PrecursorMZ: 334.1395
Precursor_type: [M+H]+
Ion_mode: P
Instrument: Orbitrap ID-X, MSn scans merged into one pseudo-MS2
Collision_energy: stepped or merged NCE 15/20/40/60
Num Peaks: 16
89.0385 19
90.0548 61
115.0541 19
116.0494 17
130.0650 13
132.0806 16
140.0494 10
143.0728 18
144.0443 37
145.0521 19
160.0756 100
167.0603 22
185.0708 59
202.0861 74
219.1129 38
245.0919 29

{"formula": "C16H19N3O5", "smiles": "COC(=O)CNC(=O)NC(Cc1c[nH]c2ccccc12)C(=O)OC"}
